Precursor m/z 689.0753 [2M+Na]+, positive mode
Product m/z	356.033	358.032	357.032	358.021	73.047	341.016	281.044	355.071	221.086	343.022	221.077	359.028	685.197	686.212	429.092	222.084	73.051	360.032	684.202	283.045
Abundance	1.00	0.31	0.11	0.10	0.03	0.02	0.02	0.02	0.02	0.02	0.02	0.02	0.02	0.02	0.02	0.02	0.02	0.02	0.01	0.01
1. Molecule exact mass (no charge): 333.0438
2. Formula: C13H16ClNO5S
3. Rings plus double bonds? 6
4. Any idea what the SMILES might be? Cc1ccc(Cl)c(S(=O)(=O)NC2(CC(=O)O)CCOC2)c1
5. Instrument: Bruker timsTOF Pro 2
6. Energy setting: 20/40/60 eV combined
7. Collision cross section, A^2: 241.8
